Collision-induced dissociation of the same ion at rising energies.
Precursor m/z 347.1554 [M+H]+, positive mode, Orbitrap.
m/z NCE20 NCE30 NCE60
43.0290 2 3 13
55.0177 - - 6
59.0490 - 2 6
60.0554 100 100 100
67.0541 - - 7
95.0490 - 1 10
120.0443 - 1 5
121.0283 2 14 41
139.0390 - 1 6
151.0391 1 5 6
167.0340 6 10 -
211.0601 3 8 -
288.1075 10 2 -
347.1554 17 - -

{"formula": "C13H22N4O7", "class": "Carboxylic acid derivatives", "smiles": "C1=C(C(=O)O)OC(C(OC)C(O)CO)C(NC(C)=O)C1N=C(N)N", "name": "Laninamivir"}
